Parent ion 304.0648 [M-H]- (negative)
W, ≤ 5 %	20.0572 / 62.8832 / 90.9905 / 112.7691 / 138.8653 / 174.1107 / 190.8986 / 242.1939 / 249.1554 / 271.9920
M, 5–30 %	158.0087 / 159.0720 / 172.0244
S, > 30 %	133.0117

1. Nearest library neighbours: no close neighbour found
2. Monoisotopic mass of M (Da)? 305.0722
3. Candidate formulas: C15H15NO4S (-0.3 ppm), C8H12F5N5S (-4.2 ppm), C16H11N5S (-4.7 ppm); 51 CHNOPSFCl formulas within 10 ppm
4. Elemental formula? C15H15NO4S
5. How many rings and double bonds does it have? 9
6. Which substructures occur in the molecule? carboxylic acid; amide; benzene ring; morpholine; thiophene
7. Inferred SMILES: O=C(O)CC1COCCN1C(=O)c1ccc2sccc2c1
8. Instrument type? Bruker timsTOF Pro 2
9. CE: 60 eV
10. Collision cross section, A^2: 190.4
